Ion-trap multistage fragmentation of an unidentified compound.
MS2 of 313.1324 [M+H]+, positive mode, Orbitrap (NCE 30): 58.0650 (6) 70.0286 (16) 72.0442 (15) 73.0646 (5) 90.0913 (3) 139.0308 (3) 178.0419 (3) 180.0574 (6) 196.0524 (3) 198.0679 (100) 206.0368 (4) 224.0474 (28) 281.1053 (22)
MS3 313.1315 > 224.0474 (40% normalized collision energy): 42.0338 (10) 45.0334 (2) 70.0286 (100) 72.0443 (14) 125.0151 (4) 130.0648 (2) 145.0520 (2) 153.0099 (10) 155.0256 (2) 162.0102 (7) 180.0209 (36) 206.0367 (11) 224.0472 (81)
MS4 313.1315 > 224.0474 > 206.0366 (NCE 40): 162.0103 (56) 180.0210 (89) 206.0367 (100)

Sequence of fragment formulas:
C15H22ClN2O3+ -(C4H11NO)-> C11H11ClNO2+ -(H2O)-> C11H9ClNO+
- Candidate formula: C15H21ClN2O3
- Report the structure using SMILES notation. COCC(C)NC(=O)N1CCOC(c2ccc(Cl)cc2)C1
